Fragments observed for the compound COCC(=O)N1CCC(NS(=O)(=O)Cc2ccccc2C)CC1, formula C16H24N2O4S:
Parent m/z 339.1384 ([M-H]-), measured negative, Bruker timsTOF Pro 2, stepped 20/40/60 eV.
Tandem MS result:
ions = {63.962: (8, "O2S-"), 64.970: (4, "HO2S-"), 88.041: (13, "C3H6NO2-"), 115.009: 3, 116.072: (8, "C5H10NO2-"), 161.039: (3, "C5H9N2O2S-"), 171.114: (5, "C8H15N2O2-"), 216.058: 6, 234.068: (20, "C8H14N2O4S-"), 235.076: (82, "C8H15N2O4S-"), 267.118: (3, "C13H19N2O2S-"), 339.139: (100, "C16H23N2O4S-")}
